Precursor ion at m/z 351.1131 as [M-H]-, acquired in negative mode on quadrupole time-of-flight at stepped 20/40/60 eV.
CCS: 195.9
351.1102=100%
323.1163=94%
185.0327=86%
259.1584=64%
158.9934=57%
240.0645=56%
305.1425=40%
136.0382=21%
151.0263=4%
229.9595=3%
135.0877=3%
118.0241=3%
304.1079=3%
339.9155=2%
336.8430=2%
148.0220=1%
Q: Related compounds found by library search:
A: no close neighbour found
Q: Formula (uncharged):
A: C15H20N4O4S
Q: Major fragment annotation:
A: 323.1163 C14H19N4O3S-
Q: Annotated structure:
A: CN(C)S(=O)(=O)c1cc(C(=O)N2CCCC(c3ccn[nH]3)C2)co1
